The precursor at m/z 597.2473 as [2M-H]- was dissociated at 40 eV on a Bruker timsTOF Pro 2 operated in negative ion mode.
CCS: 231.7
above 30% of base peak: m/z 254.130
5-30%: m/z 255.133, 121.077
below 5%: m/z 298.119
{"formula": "C16H17N3O3", "smiles": "n1cc(C(=O)Nc2cccc(CC(=O)O)c2)c2n1CCCC2", "name": "2-(3-{4H,5H,6H,7H-pyrazolo[1,5-a]pyridine-3-amido}phenyl)acetic acid"}
